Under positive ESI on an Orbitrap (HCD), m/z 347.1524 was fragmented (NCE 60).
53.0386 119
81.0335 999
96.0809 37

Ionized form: [M+H]+. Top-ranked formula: C19H23ClN2O2. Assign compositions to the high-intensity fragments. 96.0809 C6H10N+; 81.0335 C5H5O+; 53.0386 C4H5+. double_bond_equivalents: 9. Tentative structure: O=C(Cc1ccc(Cl)cc1)NCC1CCN(Cc2ccco2)CC1.
